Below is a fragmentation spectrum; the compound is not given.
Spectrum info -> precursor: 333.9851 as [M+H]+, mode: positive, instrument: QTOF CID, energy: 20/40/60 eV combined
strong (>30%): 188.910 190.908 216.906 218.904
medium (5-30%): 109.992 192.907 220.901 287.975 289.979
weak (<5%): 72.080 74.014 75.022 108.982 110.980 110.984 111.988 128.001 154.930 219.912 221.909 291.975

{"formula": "C12H13BrClNO3", "smiles": "CCCC(NC(=O)c1cc(Cl)ccc1Br)C(=O)O"}
